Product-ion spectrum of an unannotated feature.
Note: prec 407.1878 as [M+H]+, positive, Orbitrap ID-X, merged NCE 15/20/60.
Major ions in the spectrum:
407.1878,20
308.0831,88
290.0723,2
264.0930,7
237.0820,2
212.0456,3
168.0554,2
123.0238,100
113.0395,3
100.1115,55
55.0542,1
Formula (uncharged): C23H23FN4O2. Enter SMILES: c1cccc(-n2ncc(C(=O)N3CCCCCC3)c2NC(=O)c2cccc(F)c2)c1.
